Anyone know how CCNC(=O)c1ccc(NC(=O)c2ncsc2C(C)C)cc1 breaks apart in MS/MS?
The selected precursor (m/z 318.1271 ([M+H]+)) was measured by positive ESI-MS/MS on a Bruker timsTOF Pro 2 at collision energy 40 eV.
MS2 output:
99.027:98 119.061:31[C7H7N2+] 120.045:50[C7H6NO+] 121.029:72 126.038:999[C6H8NS+] 136.022:29[C7H6NS+] 146.024:37[C8H4NO2+] 154.033:907[C7H8NOS+] 191.082:22[C10H11N2O2+] 273.070:97[C14H13N2O2S+]
